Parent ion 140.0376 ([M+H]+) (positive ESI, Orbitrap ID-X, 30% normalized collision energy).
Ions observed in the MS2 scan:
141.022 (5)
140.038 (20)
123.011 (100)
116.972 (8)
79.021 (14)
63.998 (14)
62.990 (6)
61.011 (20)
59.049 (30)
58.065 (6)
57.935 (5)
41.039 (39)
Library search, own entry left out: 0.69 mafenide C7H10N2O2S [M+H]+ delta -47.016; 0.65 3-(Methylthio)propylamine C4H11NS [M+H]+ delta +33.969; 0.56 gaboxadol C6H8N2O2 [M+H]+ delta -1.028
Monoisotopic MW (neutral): 139.0303
Which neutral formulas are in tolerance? C3H9NO3S (+0.1 ppm)
Which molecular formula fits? C3H9NO3S
What's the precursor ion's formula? C3H10NO3S+
